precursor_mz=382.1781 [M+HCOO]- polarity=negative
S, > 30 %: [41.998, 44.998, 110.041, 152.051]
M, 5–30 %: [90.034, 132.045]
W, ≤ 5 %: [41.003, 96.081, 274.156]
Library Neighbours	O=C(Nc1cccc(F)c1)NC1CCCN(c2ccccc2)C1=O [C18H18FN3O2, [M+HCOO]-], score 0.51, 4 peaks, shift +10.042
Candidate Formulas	C15H26F3N3S (-0.2 ppm), C17H24FN3O3 (-0.8 ppm), C12H27N5O4S (+4.5 ppm); 16 CHNOPSFCl formulas within 5 ppm
Formula	C17H24FN3O3
Fragments	132.045 C8H6NO-; 110.041 C6H5FN-; 90.034 C6H4N-; 41.998 CNO-; 41.003 C2HO-
Rdbe	7
Smiles	CCC(CO)N1CCN(C(=O)c2cc(NC(C)=O)ccc2F)CC1
Instrument	Orbitrap ID-X
Collision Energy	NCE 60%
